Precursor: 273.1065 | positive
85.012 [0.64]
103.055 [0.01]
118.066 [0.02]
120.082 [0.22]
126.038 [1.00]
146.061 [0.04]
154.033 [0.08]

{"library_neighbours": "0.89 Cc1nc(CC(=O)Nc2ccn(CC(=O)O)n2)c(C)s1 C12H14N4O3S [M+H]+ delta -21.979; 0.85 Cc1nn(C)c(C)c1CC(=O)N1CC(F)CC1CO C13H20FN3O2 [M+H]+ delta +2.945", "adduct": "[M+H]+", "formula": "C15H16N2OS", "fragments": "154.033 C7H8NOS+; 146.061 C9H8NO+; 126.038 C6H8NS+; 120.082 C8H10N+", "smiles": "Cc1nc(CC(=O)N2CCc3ccccc32)c(C)s1", "instrument": "Bruker timsTOF Pro 2", "collision_energy": "40 eV", "ccs": "164.0"}
